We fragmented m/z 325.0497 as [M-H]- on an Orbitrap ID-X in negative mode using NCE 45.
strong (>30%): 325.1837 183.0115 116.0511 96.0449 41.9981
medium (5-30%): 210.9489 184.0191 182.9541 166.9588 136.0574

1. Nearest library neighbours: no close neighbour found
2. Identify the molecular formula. C11H16F2N2O3S2
3. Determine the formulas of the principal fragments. 136.0574 C5H8F2NO-; 96.0449 C5H6NO-; 41.9981 CNO-
4. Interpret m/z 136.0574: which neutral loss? C6H7NO2S2
